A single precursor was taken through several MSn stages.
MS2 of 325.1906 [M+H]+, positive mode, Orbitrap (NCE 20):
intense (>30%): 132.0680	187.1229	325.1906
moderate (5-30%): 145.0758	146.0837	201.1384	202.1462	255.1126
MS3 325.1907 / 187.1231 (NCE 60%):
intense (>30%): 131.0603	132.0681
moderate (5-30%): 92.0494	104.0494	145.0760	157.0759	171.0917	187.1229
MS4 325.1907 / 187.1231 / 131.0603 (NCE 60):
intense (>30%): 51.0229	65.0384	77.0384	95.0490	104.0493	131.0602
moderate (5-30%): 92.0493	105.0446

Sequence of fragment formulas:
C20H25N2O2+, minus C8H10O2 gives C12H15N2+, minus C4H8 gives C8H7N2+
- Give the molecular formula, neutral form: C20H24N2O2
- Can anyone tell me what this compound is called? 2-[(4-methoxyphenoxy)methyl]-1-(2-methylbutyl)-1H-benzimidazole
- Which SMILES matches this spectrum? CCC(C)Cn1c(COc2ccc(OC)cc2)nc2ccccc21
